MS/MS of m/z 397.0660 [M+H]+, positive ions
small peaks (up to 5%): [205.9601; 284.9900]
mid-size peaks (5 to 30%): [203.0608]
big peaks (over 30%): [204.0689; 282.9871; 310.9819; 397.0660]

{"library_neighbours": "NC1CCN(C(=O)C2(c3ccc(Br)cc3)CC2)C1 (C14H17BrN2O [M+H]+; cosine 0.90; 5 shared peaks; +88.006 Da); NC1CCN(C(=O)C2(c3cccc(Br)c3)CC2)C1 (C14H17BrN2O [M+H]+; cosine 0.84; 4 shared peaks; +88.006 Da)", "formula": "C19H17BrN4O", "precursor_ion": "C19H18BrN4O+", "fragments": "310.9819 C15H8BrN2O+; 282.9871 C14H8BrN2+; 204.0689 C14H8N2+", "rdbe": "13", "smiles": "NC1CCN(C(=O)c2cc(-c3cccnc3)nc3c(Br)cccc23)C1", "instrument": "Bruker timsTOF Pro 2", "collision_energy": "20/40/60 eV combined", "ccs": "194.2"}
